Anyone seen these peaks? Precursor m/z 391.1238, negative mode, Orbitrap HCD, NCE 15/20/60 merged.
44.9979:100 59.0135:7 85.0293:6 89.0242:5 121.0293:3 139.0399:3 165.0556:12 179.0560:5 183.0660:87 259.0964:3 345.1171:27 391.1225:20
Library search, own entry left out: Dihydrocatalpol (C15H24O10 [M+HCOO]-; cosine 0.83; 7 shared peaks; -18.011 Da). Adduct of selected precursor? [M+HCOO]-. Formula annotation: C15H22O9. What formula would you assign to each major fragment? 345.1171 C15H21O9-, 183.0660 C9H11O4-, 44.9979 CHO2-. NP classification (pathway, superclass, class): Terpenoids > Monoterpenoids > Iridoids monoterpenoids. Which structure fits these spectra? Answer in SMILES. OCC1=CC(O)C2C=COC(OC3OC(CO)C(O)C(O)C3O)C12. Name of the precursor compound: Aucubin. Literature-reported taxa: Veronica persica, Plantago lanceolata and 175 more.
